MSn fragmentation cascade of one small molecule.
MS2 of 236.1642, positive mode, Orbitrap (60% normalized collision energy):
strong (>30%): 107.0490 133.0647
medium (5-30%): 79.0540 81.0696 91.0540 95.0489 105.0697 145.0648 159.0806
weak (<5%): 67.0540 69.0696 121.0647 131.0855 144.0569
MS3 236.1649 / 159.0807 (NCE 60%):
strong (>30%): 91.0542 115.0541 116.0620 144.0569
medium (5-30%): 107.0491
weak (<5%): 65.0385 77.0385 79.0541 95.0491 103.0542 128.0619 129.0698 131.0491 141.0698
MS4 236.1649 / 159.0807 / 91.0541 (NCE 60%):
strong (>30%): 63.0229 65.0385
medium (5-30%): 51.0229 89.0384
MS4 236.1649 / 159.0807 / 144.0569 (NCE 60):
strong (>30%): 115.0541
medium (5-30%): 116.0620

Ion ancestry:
C14H22NO2+, minus C3H11NO gives C11H11O+, minus C4H4O gives C7H7+
C14H22NO2+, minus C3H11NO gives C11H11O+, minus CH3 gives C10H8O+
Selected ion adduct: [M+H]+
Formula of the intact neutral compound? C14H21NO2
Any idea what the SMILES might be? C1(O)(C(CN)c2ccc(O)cc2)CCCCC1
